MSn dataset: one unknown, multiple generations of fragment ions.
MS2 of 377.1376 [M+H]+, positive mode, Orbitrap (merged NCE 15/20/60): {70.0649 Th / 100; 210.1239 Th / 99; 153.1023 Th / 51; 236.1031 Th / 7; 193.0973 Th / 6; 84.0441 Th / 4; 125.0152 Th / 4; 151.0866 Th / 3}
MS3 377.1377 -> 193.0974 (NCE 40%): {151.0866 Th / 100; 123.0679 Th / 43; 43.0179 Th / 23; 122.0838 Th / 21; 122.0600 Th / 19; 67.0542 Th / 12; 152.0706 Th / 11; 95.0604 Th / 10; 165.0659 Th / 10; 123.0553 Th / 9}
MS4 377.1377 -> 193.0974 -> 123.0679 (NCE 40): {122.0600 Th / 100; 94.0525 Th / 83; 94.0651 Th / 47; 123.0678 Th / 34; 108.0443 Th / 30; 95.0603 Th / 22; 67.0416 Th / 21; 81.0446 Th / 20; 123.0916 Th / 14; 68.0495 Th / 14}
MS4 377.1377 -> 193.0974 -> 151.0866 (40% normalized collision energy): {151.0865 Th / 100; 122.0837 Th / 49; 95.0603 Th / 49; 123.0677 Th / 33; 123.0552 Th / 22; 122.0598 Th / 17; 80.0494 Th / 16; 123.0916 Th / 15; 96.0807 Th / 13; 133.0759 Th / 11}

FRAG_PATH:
C18H22ClN4O3+ -(C8H9ClN2O)-> C10H13N2O2+ -(C3H4NO)-> C7H9NO+
C18H22ClN4O3+ -(C8H9ClN2O)-> C10H13N2O2+ -(C2H2O)-> C8H11N2O+
Question: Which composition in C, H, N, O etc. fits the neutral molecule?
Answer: C18H21ClN4O3
Question: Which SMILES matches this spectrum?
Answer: Cc1cc(C2CCCN2C(=O)CNC(=O)NCc2ccc(Cl)cc2)no1
